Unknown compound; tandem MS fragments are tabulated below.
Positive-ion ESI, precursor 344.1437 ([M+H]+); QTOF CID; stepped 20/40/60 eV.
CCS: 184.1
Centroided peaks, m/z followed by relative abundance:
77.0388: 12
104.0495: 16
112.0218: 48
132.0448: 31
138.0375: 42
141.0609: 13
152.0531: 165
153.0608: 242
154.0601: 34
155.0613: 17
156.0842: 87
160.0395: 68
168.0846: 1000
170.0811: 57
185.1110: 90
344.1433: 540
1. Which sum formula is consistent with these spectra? C18H21N3O2S
2. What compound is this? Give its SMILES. c1sc(CCNC(=O)Cc2noc3ccccc23)nc1C(C)(C)C
